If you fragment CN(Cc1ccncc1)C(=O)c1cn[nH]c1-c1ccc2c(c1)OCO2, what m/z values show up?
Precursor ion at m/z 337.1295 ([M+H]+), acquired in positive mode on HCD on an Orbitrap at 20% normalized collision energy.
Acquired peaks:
121.0758/28[C7H9N2+] 123.0915/16[C7H11N2+] 187.0731/3[C10H9N3O+] 215.0450/41[C11H7N2O3+] 337.1292/100[C18H17N4O3+]
